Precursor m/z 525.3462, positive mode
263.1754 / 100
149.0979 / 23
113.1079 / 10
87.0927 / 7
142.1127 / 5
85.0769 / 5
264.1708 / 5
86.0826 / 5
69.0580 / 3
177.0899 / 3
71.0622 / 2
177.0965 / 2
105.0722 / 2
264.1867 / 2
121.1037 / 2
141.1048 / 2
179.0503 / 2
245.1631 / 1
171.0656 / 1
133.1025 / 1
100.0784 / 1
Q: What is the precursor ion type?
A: [2M+H]+
Q: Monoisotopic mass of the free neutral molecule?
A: 262.1681
Q: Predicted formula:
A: C15H22N2O2
Q: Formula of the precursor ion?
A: C30H45N4O4+
Q: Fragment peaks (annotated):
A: 149.0979 C10H13O+, 142.1127 C7H14N2O+, 113.1079 C6H13N2+, 87.0927 C4H11N2+, 85.0769 C4H9N2+, 69.0580 C4H7N+
Q: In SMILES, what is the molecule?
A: N1(C(=O)C(C)Oc2ccc(C)cc2C)CCNCC1
Q: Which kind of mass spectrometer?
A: Bruker timsTOF Pro 2
Q: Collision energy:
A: stepped 20/40/60 eV
Q: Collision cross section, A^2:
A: 229.8
